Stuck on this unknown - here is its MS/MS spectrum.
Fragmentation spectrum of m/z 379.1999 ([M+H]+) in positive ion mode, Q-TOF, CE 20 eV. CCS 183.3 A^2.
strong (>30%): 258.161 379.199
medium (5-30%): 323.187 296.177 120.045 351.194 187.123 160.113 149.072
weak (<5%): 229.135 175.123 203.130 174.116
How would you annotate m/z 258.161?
C15H20N3O+
Which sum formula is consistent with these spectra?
C19H22N8O
Putative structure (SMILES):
Cc1cnccc1C(=O)NCC12CCCC1CN(c1ccc3nnnn3n1)C2
